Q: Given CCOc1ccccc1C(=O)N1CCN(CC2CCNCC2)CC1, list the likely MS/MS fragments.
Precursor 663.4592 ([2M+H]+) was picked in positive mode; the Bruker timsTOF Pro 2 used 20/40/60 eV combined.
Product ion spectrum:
Ion m/z	rel. int.
98.098	100
121.006	8
207.081	8
